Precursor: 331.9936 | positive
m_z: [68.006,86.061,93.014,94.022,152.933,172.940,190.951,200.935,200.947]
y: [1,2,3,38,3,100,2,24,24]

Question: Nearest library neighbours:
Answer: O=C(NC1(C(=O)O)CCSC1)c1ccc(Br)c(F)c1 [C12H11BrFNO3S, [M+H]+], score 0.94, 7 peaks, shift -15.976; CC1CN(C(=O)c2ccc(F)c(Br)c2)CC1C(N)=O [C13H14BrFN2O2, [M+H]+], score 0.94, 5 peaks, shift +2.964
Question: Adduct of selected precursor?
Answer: [M+H]+
Question: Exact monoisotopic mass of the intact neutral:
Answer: 330.9855
Question: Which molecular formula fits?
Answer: C12H11BrFNO4
Question: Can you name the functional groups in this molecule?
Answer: carboxylic acid; amide; benzene ring; morpholine; aryl fluoride; aryl bromide
Question: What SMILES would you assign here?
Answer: OC(=O)C1COCCN1C(=O)c1ccc(Br)c(F)c1
Question: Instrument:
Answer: Bruker timsTOF Pro 2
Question: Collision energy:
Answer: 60 eV
Question: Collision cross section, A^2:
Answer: 162.9
